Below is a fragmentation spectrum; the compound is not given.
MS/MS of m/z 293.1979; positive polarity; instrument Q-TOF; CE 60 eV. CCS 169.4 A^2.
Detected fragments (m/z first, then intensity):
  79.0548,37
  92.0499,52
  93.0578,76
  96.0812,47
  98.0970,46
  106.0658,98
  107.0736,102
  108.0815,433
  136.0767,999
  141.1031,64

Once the [M+H]+ adduct is accounted for, M = 293.1979 - 1.0073 = 292.1906 Da.
Only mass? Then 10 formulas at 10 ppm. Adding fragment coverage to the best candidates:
C15H24N4O2 +2.4 ppm, 100%
C10H25ClN8 +5.3 ppm, 56%
C8H21FN10O +7.7 ppm, 41%
In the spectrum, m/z 141.1031 is attributed to C7H13N2O+ from C15H24N4O2, which C10H25ClN8 cannot reproduce.
Formula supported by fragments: C15H24N4O2, +2.4 ppm, RDBE 6.
Assigned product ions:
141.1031 C7H13N2O+, loss of C8H12N2O
136.0767 C8H10NO+, loss of C7H15N3O
108.0815 C7H10N+, loss of C8H15N3O2
107.0736 C7H9N+, loss of C8H16N3O2
106.0658 C7H8N+, loss of C8H17N3O2
93.0578 C6H7N+, loss of C9H18N3O2
92.0499 C6H6N+, loss of C9H19N3O2
Each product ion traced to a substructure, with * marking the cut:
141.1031 *C(=O)NCC1CCCNC1
136.0767 *Cc1ccc(C)n(C)c1=O
Answer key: 3-[(1,6-dimethyl-2-oxo-1,2-dihydropyridin-3-yl)methyl]-1-[(piperidin-3-yl)methyl]urea (C15H24N4O2); SMILES Cc1ccc(CNC(=O)NCC2CCCNC2)c(=O)n1C
